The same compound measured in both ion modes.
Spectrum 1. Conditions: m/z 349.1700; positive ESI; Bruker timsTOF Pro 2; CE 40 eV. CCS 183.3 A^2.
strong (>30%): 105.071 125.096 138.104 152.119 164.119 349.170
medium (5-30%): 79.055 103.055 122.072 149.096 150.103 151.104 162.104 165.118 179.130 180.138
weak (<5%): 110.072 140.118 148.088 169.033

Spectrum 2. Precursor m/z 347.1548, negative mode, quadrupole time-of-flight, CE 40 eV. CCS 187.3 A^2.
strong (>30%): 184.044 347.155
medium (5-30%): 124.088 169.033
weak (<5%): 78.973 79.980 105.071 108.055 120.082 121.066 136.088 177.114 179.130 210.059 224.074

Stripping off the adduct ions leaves 348.1627 from 349.1700 as [M+H]+; 348.1621 from 347.1548 as [M-H]-.
Neutral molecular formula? C17H24N4O2S
MS2 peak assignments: from the [M-H]- precursor, 224.074 C11H14NO2S-, 184.044 C8H10NO2S-, 169.033 C8H9O2S-, 124.088 C6H10N3-
Propose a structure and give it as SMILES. CCc1ccccc1S(=O)(=O)NC1CCc2nc(C(C)C)nn2C1
